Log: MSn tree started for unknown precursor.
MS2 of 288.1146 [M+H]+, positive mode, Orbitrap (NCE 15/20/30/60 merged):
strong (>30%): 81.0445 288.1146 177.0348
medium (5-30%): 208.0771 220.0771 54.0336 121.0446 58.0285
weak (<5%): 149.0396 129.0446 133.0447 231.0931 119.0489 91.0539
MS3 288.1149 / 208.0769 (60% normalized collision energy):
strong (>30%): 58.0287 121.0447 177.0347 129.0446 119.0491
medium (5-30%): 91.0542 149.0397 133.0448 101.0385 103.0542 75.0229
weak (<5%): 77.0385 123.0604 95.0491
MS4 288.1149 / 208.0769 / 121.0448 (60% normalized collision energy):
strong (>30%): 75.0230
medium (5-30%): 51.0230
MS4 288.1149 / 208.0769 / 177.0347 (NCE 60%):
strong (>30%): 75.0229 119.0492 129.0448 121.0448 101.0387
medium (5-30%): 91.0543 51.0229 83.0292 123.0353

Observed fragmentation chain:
C15H15FN3O2+, minus C4H4N2 gives C11H11FNO2+, minus C3H5NO2 gives C8H6F+
C15H15FN3O2+, minus C4H4N2 gives C11H11FNO2+, minus CH5N gives C10H6FO2+
formula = C15H14FN3O2
smiles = Cc1c(C(=O)N(C)Cc2cn[nH]c2)oc2ccc(F)cc12
